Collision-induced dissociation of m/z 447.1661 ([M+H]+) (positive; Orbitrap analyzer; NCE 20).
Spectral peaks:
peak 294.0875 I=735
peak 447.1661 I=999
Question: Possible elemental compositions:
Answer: C13H26F3N8O2PS (-0.2 ppm), C24H22N4O5 (-0.4 ppm), C19H23ClF4N6 (-4.6 ppm); 117 CHNOPSFCl formulas within 5 ppm
Question: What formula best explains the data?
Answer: C24H22N4O5
Question: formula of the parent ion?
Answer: C24H23N4O5+
Question: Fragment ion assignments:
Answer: 294.0875 C16H12N3O3+
Question: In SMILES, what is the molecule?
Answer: COc1ccc(NC(=O)c2cnc3c(c2)c(=O)n(C)c(=O)n3-c2ccc(C)cc2)c(OC)c1
